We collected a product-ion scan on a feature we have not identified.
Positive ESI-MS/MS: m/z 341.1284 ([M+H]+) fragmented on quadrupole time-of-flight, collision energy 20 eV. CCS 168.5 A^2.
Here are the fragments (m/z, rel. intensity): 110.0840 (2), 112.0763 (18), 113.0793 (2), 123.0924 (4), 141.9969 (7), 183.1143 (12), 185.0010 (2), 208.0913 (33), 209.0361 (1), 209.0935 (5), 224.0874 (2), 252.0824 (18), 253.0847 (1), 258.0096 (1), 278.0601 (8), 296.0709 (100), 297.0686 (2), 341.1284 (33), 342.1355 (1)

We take [M+H]+, so the intact neutral weighs 341.1284 - 1.0073 = 340.1211 Da.
Of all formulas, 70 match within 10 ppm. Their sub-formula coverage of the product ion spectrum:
C13H18FN6O2P -0.5 ppm, 97%
C11H21FN4O5S -1.6 ppm, 97%
C14H20N4O4S +1.8 ppm, 97%
C12H25N2O5PS -3.1 ppm, 97%
Equal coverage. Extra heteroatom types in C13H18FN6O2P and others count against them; C14H20N4O4S stands (+1.8 ppm, RDBE 7).
Fragments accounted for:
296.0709 C12H14N3O4S+, loss of dimethylamine or ethylamine (C2H7N)
278.0601 C12H12N3O3S+, loss of C2H9NO
252.0824 C11H14N3O2S+, loss of C3H7NO2
208.0913 C10H14N3S+, loss of C4H7NO4
183.1143 C9H15N2O2+, loss of C5H6N2O2S
141.9969 C5H4NO2S+, loss of C9H17N3O2
123.0924 C7H11N2+, loss of C7H10N2O4S
112.0763 C6H10NO+, loss of C8H11N3O3S
Substructures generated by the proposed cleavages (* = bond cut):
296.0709 *C(=O)N1CCC(C(=O)NCc2nc(C(=O)O)cs2)CC1
278.0601 *C(=O)c1csc(CNC(=O)C2CCN(C(*)=O)CC2)n1
183.1143 *C(=O)C1CCN(C(=O)N(C)C)CC1
141.9969 *Cc1nc(C(=O)O)cs1
Formula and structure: C14H20N4O4S; CN(C)C(=O)N1CCC(C(=O)NCc2nc(C(=O)O)cs2)CC1
